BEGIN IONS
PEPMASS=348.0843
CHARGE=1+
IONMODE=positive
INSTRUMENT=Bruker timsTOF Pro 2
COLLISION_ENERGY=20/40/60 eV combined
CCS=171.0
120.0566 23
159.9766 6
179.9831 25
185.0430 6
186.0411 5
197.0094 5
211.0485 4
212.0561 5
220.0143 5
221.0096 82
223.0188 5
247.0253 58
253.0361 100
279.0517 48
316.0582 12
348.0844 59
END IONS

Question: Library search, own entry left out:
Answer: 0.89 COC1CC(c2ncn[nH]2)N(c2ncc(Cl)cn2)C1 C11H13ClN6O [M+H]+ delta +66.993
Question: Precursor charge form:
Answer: [M+H]+
Question: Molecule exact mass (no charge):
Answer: 347.0761
Question: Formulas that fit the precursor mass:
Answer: C13H13ClF3N5O (+2.7 ppm), C15H22ClNO2S2 (-3.0 ppm), C13H16ClF2N5S (-3.7 ppm), C9H14FN9OS2 (+6.8 ppm), C10H22ClN3O4S2 (+8.6 ppm); 95 CHNOPSFCl formulas within 10 ppm
Question: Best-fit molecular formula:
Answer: C13H13ClF3N5O
Question: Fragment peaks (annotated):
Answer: 279.0517 C11H11ClF3N2O+, 253.0361 C9H9ClF3N2O+, 247.0253 C10H7ClF3N2+, 221.0096 C8H5ClF3N2+, 179.9831 C6H2ClF3N+
Question: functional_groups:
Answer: methoxy; pyridine; pyrrolidine; trifluoromethyl; aryl chloride
Question: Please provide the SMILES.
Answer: C(F)(F)(F)c1cnc(N2CC(OC)CC2c2ncn[nH]2)c(Cl)c1
Question: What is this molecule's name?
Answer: 3-chloro-2-[(2S,4R)-4-methoxy-2-(1H-1,2,4-triazol-5-yl)pyrrolidin-1-yl]-5-(trifluoromethyl)pyridine
